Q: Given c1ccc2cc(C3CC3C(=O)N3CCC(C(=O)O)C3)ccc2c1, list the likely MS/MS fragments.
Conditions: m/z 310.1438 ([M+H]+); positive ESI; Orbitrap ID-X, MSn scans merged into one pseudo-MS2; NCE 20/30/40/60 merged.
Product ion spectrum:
LOW, <5%: 128.062 [C10H8+] 178.078 [C14H10+]
MID, 5-30%: 70.065 [C4H8N+] 98.060 [C5H8NO+] 116.071 [C5H10NO2+] 150.046 [C12H6+] 152.062 [C12H8+] 165.070 [C13H9+] 166.078 [C13H10+] 169.065 176.062 [C14H8+] 194.073 [C14H10O+] 310.144 [C19H20NO3+]
HIGH, >30%: 167.086 [C13H11+] 177.070 [C14H9+] 195.080 [C14H11O+]
